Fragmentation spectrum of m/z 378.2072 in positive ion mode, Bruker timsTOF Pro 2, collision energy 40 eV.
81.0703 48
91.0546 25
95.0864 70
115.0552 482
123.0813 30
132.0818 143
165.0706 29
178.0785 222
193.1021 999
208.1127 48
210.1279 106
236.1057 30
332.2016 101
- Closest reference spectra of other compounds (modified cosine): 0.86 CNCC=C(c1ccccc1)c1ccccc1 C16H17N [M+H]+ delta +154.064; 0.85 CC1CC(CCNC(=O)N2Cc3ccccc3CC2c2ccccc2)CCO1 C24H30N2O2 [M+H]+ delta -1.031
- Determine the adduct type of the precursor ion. [M+H]+
- Formula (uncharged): C24H27NO3
- Candidate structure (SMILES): O=C(O)C1CCC(CC(=O)N2Cc3ccccc3CC2c2ccccc2)CC1
